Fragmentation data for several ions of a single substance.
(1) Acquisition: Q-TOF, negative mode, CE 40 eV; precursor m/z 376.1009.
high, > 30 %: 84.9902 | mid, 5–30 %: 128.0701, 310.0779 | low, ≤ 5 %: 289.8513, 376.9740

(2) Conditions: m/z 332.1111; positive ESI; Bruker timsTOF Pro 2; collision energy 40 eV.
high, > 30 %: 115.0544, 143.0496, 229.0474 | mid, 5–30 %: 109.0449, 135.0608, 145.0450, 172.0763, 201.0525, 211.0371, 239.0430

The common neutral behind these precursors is 331.1027 from 376.1009 as [M+HCOO]-; 331.1038 from 332.1111 as [M+H]+.
{"formula": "C15H16F3NO4", "fragments": "from the [M+H]+ precursor, 229.0474 C11H8F3O2+, 211.0371 C11H6F3O+, 201.0525 C10H8F3O+, 143.0496 C10H7O+, 115.0544 C9H7+", "smiles": "O=C(C1CC1c1ccccc1OC(F)(F)F)N1CC(O)(CO)C1"}
